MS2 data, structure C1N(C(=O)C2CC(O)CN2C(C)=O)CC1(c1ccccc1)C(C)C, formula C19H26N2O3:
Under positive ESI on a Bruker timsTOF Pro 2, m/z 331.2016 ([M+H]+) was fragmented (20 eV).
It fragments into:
86.0604 14
128.0715 86
156.0663 100
176.1442 54
289.1918 14
331.2024 25
Ion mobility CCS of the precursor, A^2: 183.7
